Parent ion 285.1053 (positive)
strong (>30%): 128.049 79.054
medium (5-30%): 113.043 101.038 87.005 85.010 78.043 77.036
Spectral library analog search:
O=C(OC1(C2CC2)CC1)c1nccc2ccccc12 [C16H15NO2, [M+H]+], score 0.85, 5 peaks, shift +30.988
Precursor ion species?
[M+H-H2O]+
Assigned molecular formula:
C16H18N2O2S
Present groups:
amide; alcohol; thioether; benzene ring; pyridine
Translate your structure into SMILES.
O=C(NCC1(O)CCSCC1)c1ccc2ccccc2n1
Instrument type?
Bruker timsTOF Pro 2
Which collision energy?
40 eV
CCS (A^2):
174.2
